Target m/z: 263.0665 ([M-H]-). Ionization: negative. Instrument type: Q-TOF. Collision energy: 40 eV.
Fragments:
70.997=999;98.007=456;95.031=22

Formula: C13H13FN2OS
Fragments: 98.007 C4H4NS-
Smiles: c1nc(C)c(C(=O)NC(C)c2ccc(F)cc2)s1
